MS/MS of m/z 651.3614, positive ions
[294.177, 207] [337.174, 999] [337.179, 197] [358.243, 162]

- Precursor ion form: [2M+Na]+
- Proposed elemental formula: C16H22N6O
- Instrument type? Bruker timsTOF Pro 2
- Which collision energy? 20 eV
